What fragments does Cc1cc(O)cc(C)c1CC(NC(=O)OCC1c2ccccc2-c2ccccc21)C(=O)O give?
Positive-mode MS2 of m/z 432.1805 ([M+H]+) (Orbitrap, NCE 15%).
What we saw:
    388.1905 = 4 <C25H26NO3+>
    371.1650 = 4 <C25H23O3+>
    345.0902 = 8
    210.1127 = 67 <C11H16NO3+>
    208.0971 = 8 <C11H14NO3+>
    193.0860 = 65 <C11H13O3+>
    179.0856 = 100 <C14H11+>
    164.1070 = 11 <C10H14NO+>
    151.0758 = 2 <C9H11O2+>
    147.0800 = 2 <C10H11O+>
    88.0755 = 3
